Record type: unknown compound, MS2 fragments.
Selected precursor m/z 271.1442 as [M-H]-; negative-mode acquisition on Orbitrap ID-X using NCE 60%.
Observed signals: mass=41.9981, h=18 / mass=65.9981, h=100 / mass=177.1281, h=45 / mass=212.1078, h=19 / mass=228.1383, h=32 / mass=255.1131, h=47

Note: [M-H]- assumed; M = 271.1442 + 1.0073 = 272.1515 Da.
Even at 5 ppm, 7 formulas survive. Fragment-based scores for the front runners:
C9H17FN8O +2.0 ppm, 82%
C16H20N2O2 -3.7 ppm, 100%
C7H22FN6O2P -4.1 ppm, 62%
Fragment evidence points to C16H20N2O2; deviation -3.7 ppm, 8 rings plus double bonds.
Product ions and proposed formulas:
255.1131 C15H15N2O2-, loss of CH4
228.1383 C15H18NO-, loss of isocyanic acid (CHNO)
212.1078 C14H14NO-, loss of C2H5NO
177.1281 C12H17O-, loss of C4H2N2O
65.9981 C3NO-, loss of C13H19NO
41.9981 CNO-, loss of C15H19NO; cyanate
This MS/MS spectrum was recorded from CC(C)c1cc(C=C(C#N)C(N)=O)cc(C(C)C)c1O, which has the formula C16H20N2O2.
How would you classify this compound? Phenylpropanoids and polyketides > Cinnamic acids and derivatives > Hydroxycinnamic acids and derivatives
